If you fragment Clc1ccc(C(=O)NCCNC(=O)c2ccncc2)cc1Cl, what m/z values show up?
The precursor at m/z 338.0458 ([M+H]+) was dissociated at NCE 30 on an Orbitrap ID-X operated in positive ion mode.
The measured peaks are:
tall (> 30 %): [172.9554]
medium (5–30 %): [148.0867	149.0707	215.0137	215.9977	338.0454]
short (≤ 5 %): [44.0494	106.0286	123.0550]
